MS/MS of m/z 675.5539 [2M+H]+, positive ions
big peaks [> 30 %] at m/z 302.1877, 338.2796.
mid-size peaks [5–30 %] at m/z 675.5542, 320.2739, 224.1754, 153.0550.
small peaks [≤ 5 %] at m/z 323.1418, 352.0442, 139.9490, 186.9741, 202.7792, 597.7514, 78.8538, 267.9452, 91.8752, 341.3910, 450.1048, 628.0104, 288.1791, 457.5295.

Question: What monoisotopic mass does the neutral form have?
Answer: 337.2729
Question: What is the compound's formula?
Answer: C19H35N3O2
Question: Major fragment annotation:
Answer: 338.2796 C19H36N3O2+, 224.1754 C12H22N3O+
Question: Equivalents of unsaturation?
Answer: 4
Question: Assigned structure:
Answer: CC(C)N1CCN(C2CCN(C(=O)CC3(O)CCCCC3)C2)CC1
Question: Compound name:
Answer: 2-(1-hydroxycyclohexyl)-1-{3-[4-(propan-2-yl)piperazin-1-yl]pyrrolidin-1-yl}ethan-1-one
Question: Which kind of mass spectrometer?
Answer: Bruker timsTOF Pro 2
Question: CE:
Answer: 20/40/60 eV combined
Question: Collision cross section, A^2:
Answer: 256.2
